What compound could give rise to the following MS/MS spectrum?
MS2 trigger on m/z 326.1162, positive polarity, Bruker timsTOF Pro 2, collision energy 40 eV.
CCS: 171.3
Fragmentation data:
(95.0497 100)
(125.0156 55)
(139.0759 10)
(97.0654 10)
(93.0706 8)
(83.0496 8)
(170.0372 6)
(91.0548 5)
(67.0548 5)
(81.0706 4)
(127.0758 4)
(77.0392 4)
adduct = [M+H]+
formula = C16H20ClNO4
groups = carboxylic acid, amide, benzene ring, aryl chloride
smiles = O=C(Cc1ccccc1Cl)NCC(C(=O)O)C1CCOCC1
